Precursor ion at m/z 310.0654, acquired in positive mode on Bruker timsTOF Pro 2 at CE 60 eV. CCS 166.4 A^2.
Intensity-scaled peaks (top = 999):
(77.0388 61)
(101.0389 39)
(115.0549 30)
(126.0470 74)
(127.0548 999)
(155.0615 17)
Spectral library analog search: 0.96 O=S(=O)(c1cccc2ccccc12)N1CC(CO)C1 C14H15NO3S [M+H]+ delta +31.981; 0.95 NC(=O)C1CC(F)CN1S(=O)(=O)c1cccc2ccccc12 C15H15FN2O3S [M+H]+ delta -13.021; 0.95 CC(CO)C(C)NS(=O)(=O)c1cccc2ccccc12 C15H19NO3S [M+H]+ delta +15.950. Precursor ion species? [M+H]+. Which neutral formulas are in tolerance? C8H13ClFN7OS (+2.1 ppm), C16H11N3O2S (+3.0 ppm), C13H10ClF2N5 (-3.7 ppm); 63 CHNOPSFCl formulas within 10 ppm. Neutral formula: C16H11N3O2S. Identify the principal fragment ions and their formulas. 127.0548 C10H7+; 126.0470 C10H6+; 77.0388 C6H5+. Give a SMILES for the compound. N#Cc1cccnc1NS(=O)(=O)c1cccc2ccccc12.
